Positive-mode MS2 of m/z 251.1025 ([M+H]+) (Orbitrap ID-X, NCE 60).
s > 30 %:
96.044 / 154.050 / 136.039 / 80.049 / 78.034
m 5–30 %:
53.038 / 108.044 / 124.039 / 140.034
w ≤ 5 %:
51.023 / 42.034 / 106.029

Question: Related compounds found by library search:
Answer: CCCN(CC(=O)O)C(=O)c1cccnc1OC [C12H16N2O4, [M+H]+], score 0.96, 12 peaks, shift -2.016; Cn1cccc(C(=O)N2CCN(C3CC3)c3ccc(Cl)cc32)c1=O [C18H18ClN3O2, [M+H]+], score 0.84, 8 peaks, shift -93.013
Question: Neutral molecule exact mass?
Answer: 250.0954
Question: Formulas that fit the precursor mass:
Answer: C12H14N2O4 (-0.5 ppm), C12H20ClFS (-2.4 ppm), C7H15ClN6O2 (+2.9 ppm), C7H14F4N2O3 (+4.7 ppm), C13H15FN2S (+4.9 ppm); 6 CHNOPSFCl formulas within 5 ppm
Question: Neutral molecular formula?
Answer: C12H14N2O4
Question: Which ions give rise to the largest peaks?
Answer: 136.039 C7H6NO2+; 96.044 C5H6NO+; 80.049 C5H6N+
Question: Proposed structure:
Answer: c1(OC)ncccc1C(=O)N1CCC(C(=O)O)C1
